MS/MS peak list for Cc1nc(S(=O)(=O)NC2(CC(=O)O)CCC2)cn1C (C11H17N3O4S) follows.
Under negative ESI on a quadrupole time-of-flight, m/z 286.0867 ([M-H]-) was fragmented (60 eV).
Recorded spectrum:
ProductMz  Rel. Int. (%)
77.966  100
78.973  88
174.034  75
95.050  74
95.061  27
79.981  16
95.024  10
84.047  9
90.035  9
